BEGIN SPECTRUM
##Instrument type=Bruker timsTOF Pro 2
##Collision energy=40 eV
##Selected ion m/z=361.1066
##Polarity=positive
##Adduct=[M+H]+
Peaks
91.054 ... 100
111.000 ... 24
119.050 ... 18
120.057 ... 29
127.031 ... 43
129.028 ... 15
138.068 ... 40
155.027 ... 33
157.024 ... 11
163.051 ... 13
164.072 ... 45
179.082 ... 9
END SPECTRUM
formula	C17H17ClN4O3
name	2-[2-(4-chlorophenoxy)ethyl]-5-(3,4-dimethoxyphenyl)-2H-1,2,3,4-tetrazole
smiles	COc1ccc(-c2nnn(CCOc3ccc(Cl)cc3)n2)cc1OC
